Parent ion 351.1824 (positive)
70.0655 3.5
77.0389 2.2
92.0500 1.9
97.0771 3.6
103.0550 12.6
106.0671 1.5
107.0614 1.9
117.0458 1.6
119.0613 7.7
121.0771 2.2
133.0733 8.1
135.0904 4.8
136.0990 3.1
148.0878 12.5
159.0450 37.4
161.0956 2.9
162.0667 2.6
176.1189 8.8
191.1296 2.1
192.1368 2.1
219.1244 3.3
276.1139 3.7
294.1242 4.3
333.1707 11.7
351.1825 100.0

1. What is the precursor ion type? [M+H]+
2. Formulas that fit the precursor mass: C20H22N4O2 (+2.4 ppm), C16H28ClFN2O3 (-6.1 ppm), C17H28F2O3S (+6.9 ppm), C10H26N10S2 (-9.2 ppm); 45 CHNOPSFCl formulas within 10 ppm
3. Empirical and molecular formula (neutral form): C20H22N4O2
4. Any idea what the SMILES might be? Cc1cccc2cc(C(=O)Nc3ccc(N4CCN(C)CC4)cn3)oc12
5. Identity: 7-methyl-N-[5-(4-methylpiperazin-1-yl)pyridin-2-yl]-1-benzofuran-2-carboxamide
6. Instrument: Bruker timsTOF Pro 2
7. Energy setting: stepped 20/40/60 eV
8. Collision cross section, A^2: 202.1
